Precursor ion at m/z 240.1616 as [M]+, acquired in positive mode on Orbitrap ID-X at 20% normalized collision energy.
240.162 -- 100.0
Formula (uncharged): C16H20N2
